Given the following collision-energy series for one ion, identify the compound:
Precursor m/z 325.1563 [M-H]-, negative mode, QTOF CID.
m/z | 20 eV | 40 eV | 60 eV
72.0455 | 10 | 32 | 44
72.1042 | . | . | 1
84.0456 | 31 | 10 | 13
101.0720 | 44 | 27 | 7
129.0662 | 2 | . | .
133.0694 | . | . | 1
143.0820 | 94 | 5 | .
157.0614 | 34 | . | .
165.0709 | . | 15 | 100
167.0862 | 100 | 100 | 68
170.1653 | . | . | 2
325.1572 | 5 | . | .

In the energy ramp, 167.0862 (C13H11-) starts as the base peak and 165.0709 (C13H9-) ends as it.
{"formula": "C19H22N2O3", "smiles": "CNC(=O)CCNC(=O)COC(c1ccccc1)c1ccccc1"}
